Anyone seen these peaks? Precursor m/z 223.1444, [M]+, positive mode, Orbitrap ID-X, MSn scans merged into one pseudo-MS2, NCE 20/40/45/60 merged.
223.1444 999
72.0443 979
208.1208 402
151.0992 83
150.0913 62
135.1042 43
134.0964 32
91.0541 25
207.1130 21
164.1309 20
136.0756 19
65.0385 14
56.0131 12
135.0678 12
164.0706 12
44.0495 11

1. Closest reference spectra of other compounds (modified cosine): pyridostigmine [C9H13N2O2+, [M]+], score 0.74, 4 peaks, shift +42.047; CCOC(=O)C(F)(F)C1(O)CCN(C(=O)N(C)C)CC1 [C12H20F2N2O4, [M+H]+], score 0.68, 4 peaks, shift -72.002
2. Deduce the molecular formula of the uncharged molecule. C12H19N2O2+
3. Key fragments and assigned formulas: 208.1208 C11H16N2O2+; 151.0992 C9H13NO+; 72.0443 C3H6NO+
4. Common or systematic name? Neostigmine
5. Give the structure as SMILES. CN(C)C(=O)Oc1cccc([N+](C)(C)C)c1
